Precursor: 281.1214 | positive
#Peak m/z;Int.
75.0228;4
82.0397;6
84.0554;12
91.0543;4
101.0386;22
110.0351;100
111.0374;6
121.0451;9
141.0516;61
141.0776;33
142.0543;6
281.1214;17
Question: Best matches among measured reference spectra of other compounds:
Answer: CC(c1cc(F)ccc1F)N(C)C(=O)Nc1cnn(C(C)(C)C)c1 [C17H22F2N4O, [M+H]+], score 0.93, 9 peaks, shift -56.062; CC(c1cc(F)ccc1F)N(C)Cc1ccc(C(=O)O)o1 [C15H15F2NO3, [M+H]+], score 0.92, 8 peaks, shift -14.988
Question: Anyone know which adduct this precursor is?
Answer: [M+H]+
Question: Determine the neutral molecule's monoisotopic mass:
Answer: 280.1136
Question: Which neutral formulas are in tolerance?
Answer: C13H14F2N4O (+2.0 ppm), C10H15F3N4O2 (-2.1 ppm), C15H20O3S (+2.9 ppm), C14H23Cl2F (-7.0 ppm), C7H17ClN8O2 (-7.8 ppm); 21 CHNOPSFCl formulas within 10 ppm
Question: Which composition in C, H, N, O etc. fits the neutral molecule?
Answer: C13H14F2N4O
Question: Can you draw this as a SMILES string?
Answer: c1n[nH]cc1NC(=O)N(C)C(C)c1ccc(F)c(F)c1
Question: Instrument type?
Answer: Bruker timsTOF Pro 2
Question: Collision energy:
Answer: 20/40/60 eV combined
Question: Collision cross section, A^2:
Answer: 170.2
